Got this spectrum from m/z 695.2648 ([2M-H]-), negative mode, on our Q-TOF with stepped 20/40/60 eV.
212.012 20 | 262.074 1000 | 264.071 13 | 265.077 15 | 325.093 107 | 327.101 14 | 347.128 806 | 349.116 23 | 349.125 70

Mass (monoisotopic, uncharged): 348.1353
Formula: C17H21ClN4O2
Main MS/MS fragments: 347.128 C17H20ClN4O2-
Elucidated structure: c1(Cl)ccc2[nH]c(C(=O)N3CCN(C(=O)NC(C)C)CC3)cc2c1
